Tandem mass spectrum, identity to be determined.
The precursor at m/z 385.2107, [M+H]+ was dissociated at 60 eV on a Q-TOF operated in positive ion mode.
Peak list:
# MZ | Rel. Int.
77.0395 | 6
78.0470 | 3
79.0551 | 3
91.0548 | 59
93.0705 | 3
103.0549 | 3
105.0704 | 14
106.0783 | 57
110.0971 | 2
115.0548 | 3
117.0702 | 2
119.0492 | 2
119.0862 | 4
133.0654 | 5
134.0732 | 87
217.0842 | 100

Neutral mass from [M+H]+: 385.2107 - 1.0073 = 384.2034 Da.
Tolerance 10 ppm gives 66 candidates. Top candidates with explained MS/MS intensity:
C15H25FN8O3 +0.2 ppm, 100%
C20H27F3N2O2 +2.5 ppm, 100%
C18H24N8O2 +3.1 ppm, 100%
C22H28N2O4 -3.9 ppm, 100%
On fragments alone C20H27F3N2O2 and C18H24N8O2 are a draw. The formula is C20H27F3N2O2 (+2.5 ppm, RDBE 7).
How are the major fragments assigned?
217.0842 C11H12F3O+, loss of C9H16N2O
106.0783 C8H10+, loss of C12H18F3N2O2
105.0704 C8H9+, loss of C12H19F3N2O2
91.0548 C7H7+, loss of C13H21F3N2O2; benzyl/tropylium
Here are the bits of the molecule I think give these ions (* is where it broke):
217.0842 *Cc1cc(C)c(OCC(F)(F)F)c(C)c1
106.0783 *c1cc(C)c(*)c(C)c1
105.0704 *c1cc(C)c(*)c(C)c1
91.0548 *C1(*)CC2(CCC2)C1
Matched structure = 2-amino-N-{[3,5-dimethyl-4-(2,2,2-trifluoroethoxy)phenyl]methyl}-N-methylspiro[3.3]heptane-2-carboxamide, C20H27F3N2O2, C1C2(CCC2)CC1(N)C(=O)N(C)Cc1cc(C)c(OCC(F)(F)F)c(C)c1
